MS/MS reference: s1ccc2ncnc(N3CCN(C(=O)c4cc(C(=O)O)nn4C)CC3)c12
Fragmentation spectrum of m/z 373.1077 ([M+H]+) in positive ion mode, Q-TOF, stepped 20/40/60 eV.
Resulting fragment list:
m/z       Rel. Int.
81.0457   4
135.0018  4
151.0331  10
152.0299  4
153.0307  4
164.0287  5
178.0445  32
204.0595  7
205.0568  4
219.0709  7
221.0869  12
329.1189  38
355.0985  5
373.1084  100
